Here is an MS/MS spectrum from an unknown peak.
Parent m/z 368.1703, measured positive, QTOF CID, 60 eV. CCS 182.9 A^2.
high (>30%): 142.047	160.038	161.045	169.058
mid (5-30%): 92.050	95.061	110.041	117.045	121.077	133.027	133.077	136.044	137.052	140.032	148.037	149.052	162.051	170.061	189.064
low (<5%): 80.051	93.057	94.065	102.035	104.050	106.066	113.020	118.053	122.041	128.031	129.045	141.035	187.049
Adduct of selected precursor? [M+H]+. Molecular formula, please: C17H20F3N5O. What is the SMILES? CN1C(=O)CC(CNCc2ncccc2C(F)(F)F)C1c1cnn(C)c1.
